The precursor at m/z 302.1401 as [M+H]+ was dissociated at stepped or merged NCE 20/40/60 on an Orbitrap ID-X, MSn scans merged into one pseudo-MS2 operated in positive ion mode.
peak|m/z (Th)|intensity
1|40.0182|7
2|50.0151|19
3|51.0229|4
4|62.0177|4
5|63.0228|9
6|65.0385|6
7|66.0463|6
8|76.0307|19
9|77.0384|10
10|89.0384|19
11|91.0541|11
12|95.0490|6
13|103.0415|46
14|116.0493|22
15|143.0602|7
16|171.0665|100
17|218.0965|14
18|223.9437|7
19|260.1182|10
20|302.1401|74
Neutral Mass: 301.1327
Formula: C18H15N5
Smiles: Cc1ccc(Nc2cc(-c3ccccc3)nc3ncnn23)cc1
Name: N-(4-methylphenyl)-5-phenyl[1,2,4]triazolo[1,5-a]pyrimidin-7-amine
